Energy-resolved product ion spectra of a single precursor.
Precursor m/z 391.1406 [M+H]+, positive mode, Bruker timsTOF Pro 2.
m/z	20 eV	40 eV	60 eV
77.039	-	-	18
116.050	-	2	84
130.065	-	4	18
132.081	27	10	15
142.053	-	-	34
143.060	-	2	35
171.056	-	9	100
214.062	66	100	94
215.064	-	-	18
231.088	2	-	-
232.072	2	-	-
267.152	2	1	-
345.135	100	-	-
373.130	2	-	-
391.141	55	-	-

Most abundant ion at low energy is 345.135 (C20H17N4O2+); at high energy it is 171.056 (C10H7N2O+).
1. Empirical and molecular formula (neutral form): C21H18N4O4
2. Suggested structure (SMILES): NC(=O)c1cc(C(=O)N2Cc3ccccc3CC2C(=O)O)nn1-c1ccccc1
